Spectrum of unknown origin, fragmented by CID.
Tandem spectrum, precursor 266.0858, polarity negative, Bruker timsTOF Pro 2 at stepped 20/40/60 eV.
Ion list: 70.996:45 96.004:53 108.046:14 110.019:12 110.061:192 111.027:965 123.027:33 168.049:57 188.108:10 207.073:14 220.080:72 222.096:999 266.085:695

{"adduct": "[M-H]-", "neutral_mass": "267.0929", "precursor_ion": "C13H16NO3S-", "fragments": "222.096 C12H16NOS-, 220.080 C12H14NOS-, 168.049 C8H10NOS-, 123.027 C7H7S-, 111.027 C6H7S-, 110.061 C6H8NO-, 96.004 C5H4S-", "neutral_losses": "CO2 (carbon dioxide) to 222.096; CH2O2 (formic acid (or H2O + CO)) to 220.080", "formula": "C13H17NO3S", "rdbe": "6", "groups": "carboxylic acid; amide; piperidine; thiophene", "smiles": "C1(C(=O)O)CCCCN1C(=O)c1cc(C)c(C)s1"}
